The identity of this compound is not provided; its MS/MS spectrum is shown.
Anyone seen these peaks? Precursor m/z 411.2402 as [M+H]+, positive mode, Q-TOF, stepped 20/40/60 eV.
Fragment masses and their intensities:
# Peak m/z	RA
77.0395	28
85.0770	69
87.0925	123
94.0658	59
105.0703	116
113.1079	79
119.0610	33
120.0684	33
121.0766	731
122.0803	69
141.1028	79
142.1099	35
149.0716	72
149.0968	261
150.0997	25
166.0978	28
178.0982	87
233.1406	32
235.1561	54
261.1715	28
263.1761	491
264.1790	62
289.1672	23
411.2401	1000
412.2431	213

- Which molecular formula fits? C23H30N4O3
- Write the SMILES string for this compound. Cc1ccc(OC(C)C(=O)N2CCN(C(=O)C3CCc4[nH]ncc4C3)CC2)c(C)c1
- Can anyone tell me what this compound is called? 2-(2,4-dimethylphenoxy)-1-[4-(4,5,6,7-tetrahydro-1H-indazole-5-carbonyl)piperazin-1-yl]propan-1-one
